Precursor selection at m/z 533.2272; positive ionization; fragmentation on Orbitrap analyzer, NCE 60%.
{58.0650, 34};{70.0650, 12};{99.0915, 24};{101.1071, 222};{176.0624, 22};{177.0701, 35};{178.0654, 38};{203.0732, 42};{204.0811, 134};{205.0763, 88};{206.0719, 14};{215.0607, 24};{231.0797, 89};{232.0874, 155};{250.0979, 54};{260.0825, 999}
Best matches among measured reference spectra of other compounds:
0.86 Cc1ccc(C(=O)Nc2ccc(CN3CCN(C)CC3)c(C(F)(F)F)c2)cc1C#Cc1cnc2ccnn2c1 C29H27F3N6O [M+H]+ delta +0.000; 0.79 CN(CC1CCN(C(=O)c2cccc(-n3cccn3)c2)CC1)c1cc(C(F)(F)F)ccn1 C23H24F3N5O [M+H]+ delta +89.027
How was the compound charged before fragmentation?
[M+H]+
Formula:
C29H27F3N6O
Give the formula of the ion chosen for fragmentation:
C29H28F3N6O+
Fragment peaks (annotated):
260.0825 C16H10N3O+; 232.0874 C15H10N3+; 101.1071 C5H13N2+; 58.0650 C3H8N+
Structure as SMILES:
Cc1ccc(C(=O)Nc2ccc(CN3CCN(C)CC3)c(C(F)(F)F)c2)cc1C#Cc1cnc2[nH]ncc2c1
